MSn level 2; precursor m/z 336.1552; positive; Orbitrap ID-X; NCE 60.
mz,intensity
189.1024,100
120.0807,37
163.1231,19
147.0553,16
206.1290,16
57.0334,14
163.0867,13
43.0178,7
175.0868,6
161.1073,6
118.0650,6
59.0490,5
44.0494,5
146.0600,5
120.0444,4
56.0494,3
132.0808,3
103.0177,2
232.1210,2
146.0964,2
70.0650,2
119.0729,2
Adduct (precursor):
[M+H]+
Suggest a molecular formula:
C16H21N3O5
Structure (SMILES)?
COC(C)(C(=O)O)C(=O)N1CCN(c2ccc(C(N)=O)cc2)CC1
